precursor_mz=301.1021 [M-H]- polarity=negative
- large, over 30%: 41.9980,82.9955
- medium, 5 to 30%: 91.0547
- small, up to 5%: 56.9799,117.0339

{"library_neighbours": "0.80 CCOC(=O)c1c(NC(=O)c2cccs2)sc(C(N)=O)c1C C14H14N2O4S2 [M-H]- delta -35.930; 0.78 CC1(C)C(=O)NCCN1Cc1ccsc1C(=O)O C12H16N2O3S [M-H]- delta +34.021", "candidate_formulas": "C16H15F5 (-0.1 ppm), C7H20FN6O2PS (+1.2 ppm), C16H18N2O2S (+1.6 ppm), C11H13F3N6O (-3.0 ppm), C14H23O3PS (-3.9 ppm); 23 CHNOPSFCl formulas within 5 ppm", "formula": "C16H18N2O2S", "diagnostic_ions": "41.9980 = cyanate", "groups": "amide; benzene ring; thiophene", "smiles": "O=C(Cc1ccccc1)NCCCNC(=O)c1cccs1", "name": "N-{3-[(phenylacetyl)amino]propyl}thiophene-2-carboxamide", "instrument": "Orbitrap ID-X", "collision_energy": "NCE 60%"}
